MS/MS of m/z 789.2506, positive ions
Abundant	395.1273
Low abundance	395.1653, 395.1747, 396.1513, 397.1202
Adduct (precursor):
[2M+H]+
Uncharged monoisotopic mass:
394.1212
What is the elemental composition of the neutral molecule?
C19H18N6O2S
Which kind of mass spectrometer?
Bruker timsTOF Pro 2
Collision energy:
20 eV
Collision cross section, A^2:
286.9
